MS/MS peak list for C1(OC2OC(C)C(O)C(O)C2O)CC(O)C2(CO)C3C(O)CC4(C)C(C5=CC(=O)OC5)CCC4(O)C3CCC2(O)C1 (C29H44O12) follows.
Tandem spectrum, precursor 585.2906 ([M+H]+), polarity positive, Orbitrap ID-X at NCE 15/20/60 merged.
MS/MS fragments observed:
Product m/z:
71.0488, 85.0280, 129.0542, 129.0696, 141.0697, 143.0854, 157.1009, 337.1795, 355.1897, 373.2006, 385.2010, 403.2117
I(rel):
458, 439, 565, 697, 517, 582, 1000, 515, 450, 426, 453, 499
